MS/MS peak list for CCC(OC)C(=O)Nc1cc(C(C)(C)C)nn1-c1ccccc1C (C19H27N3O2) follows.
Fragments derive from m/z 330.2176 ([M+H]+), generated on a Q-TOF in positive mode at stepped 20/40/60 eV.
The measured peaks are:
120.081 3
130.066 4
131.071 3
133.076 4
147.092 3
174.104 10 C10H12N3+
200.082 7 C11H10N3O+
214.134 21 C13H16N3+
230.166 13 C14H20N3+
240.113 3 C14H14N3O+
254.165 5 C16H20N3+
255.171 3
256.145 23 C15H18N3O+
270.197 46 C17H24N3+
330.218 100 C19H28N3O2+
